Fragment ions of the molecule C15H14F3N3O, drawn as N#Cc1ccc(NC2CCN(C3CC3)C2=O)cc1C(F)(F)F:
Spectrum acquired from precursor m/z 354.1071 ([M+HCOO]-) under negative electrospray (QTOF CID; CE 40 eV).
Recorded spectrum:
211.049 (100, C10H6F3N2-), 170.022 (95, C8H3F3N-), 185.033 (92, C8H4F3N2-), 308.101 (86, C15H13F3N3O-), 205.059 (14), 224.020 (9, C10H3F3N2O-), 184.036 (8), 239.045 (6)
